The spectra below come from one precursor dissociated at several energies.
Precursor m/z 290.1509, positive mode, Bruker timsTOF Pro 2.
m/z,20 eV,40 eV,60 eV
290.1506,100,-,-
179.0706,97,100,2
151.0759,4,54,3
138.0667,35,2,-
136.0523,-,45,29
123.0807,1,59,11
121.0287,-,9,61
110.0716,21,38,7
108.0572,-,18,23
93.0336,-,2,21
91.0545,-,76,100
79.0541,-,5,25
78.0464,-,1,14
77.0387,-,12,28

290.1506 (C15H20N3O3+) dominates at low energy and 91.0545 (C7H7+) at high energy.
{"adduct": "[M+H]+", "fragments": "179.0706 C10H11O3+, 151.0759 C9H11O2+, 138.0667 C6H8N3O+, 136.0523 C6H6N3O+, 123.0807 C8H11O+, 110.0716 C5H8N3+, 108.0572 C5H6N3+, 91.0545 C7H7+", "formula": "C15H19N3O3", "smiles": "c1(C(=O)N(C)c2cnn(C)c2)cc(OC)c(C)c(OC)c1"}
